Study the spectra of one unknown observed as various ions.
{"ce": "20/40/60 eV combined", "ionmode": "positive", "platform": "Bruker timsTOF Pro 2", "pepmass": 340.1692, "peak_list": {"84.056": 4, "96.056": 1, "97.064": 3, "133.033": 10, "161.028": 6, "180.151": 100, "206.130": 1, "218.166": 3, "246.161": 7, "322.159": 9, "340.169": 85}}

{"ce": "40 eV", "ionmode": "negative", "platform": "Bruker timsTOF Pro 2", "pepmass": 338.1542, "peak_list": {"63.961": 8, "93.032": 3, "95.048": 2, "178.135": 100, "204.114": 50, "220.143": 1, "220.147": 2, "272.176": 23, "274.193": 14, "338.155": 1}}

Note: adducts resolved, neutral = 339.1619 from 340.1692 as [M+H]+, 339.1615 from 338.1542 as [M-H]-.
Formula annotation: C16H25N3O3S
Fragmentation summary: from the [M+H]+ precursor, 322.159 C16H24N3O2S+; 246.161 C14H20N3O+; 180.151 C10H18N3+; 161.028 C6H9O3S+; 133.033 C5H9O2S+
Structure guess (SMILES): O=C(CC1CCS(=O)(=O)C1)Nc1cc(CC2CCCCC2)n[nH]1
